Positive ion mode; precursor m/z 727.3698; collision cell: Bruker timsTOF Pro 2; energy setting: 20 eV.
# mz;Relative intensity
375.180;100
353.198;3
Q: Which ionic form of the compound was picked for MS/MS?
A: [2M+Na]+
Q: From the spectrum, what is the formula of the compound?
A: C20H24N4O2
Q: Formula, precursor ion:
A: C40H48N8NaO4+
Q: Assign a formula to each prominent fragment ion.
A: 375.180 C20H24N4NaO2+
Q: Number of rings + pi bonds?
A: 11
